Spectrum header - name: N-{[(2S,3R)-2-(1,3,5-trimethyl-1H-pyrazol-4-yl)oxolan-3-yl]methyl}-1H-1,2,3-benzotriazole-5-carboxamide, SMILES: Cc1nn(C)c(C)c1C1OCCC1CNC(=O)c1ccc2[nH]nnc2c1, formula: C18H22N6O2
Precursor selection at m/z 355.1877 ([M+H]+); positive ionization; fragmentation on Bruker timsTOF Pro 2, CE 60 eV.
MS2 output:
mz_array = np.array([83.050, 90.035, 94.065, 109.078, 111.092, 118.030, 123.093, 133.077, 135.093, 146.036, 147.093, 149.108, 150.116, 151.124, 163.123, 181.134])
intensity_array = np.array([39.7, 42.2, 6.0, 14.1, 35.8, 100.0, 22.6, 5.6, 30.3, 36.3, 10.4, 20.7, 11.5, 26.7, 8.7, 14.6])
Ion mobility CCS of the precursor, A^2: 180.4
